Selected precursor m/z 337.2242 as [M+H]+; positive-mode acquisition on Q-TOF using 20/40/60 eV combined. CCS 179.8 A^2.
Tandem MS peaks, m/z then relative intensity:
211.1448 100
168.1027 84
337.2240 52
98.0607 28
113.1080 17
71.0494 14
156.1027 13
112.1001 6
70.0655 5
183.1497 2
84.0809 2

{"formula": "C17H28N4O3", "smiles": "C(C)(C)(C)c1nc(CN2CCCN(C(=O)C3CCCO3)CC2)no1", "name": "1-[(5-tert-butyl-1,2,4-oxadiazol-3-yl)methyl]-4-[(2R)-oxolane-2-carbonyl]-1,4-diazepane"}
